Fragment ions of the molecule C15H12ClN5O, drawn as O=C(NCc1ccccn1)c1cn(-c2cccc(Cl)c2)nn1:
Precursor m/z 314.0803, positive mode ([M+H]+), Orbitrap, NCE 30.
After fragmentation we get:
(92.0491 7) = C6H6N+
(93.0569 100) = C6H7N+
(107.0600 3) = C6H7N2+
(109.0756 4) = C6H9N2+
(110.0596 75)
(119.0600 22) = C7H7N2+
(131.0600 4)
(132.0440 3)
(140.0258 10)
(149.0707 3)
(168.0208 8)
(178.0051 4)
(194.0238 10)
(231.0684 5)
(234.0787 3)
(241.0527 15)
(259.0633 4)
(268.0637 3)
(269.0474 3)
(286.0743 12)
